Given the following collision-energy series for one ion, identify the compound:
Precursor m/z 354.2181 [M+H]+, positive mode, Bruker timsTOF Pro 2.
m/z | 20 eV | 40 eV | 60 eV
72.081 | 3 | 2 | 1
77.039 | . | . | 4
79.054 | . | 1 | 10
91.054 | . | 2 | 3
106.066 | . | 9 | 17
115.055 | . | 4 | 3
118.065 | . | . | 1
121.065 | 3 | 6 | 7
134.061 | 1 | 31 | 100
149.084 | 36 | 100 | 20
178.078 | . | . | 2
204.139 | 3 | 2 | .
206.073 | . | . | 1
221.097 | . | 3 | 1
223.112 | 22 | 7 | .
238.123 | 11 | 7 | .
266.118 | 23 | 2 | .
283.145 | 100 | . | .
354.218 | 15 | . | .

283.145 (C17H19N2O2+) is most intense at low collision energy but is overtaken by 134.061 (C8H8NO+) at high collision energy.
1. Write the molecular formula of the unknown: C21H27N3O2
2. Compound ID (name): 2-{[2-(4-methoxyphenyl)-2-(pyrrolidin-1-yl)ethyl]amino}-2-phenylacetamide
3. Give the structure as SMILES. COc1ccc(C(CNC(C(N)=O)c2ccccc2)N2CCCC2)cc1
